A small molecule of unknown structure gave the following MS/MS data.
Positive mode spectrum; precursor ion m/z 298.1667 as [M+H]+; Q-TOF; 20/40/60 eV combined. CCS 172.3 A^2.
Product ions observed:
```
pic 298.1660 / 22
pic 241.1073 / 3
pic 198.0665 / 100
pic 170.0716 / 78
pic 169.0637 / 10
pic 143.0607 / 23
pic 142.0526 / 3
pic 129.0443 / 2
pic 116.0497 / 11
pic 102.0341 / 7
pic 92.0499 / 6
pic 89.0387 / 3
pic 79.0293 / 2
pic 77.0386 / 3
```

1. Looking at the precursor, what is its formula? C16H20N5O+
2. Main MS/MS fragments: 198.0665 C11H8N3O+, 170.0716 C10H8N3+, 169.0637 C12H9O+, 143.0607 C9H7N2+, 116.0497 C8H6N+, 102.0341 C7H4N+, 92.0499 C6H6N+, 89.0387 C7H5+
3. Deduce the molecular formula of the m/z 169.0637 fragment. C12H9O+
4. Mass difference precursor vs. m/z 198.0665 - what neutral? C5H12N2
5. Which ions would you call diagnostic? 77.0386 = phenyl
6. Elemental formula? C16H19N5O
7. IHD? 10
8. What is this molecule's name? N-[3-(2-methylpiperazine-1-carbonyl)phenyl]pyrazin-2-amine
9. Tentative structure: CC1CNCCN1C(=O)c1cccc(Nc2cnccn2)c1
